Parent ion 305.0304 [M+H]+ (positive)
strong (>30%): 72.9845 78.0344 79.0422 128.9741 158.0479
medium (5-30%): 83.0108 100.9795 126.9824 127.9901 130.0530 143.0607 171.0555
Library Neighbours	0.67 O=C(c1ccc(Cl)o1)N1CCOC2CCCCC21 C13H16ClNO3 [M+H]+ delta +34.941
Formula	C12H8ClF3N2O2
Groups	amide, pyridine, furan, trifluoromethyl, aryl chloride
Smiles	O=C(c1ccc(Cl)o1)N(CC(F)(F)F)c1ccccn1
Instrument	Bruker timsTOF Pro 2
Collision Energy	60 eV
Ccs	155.7
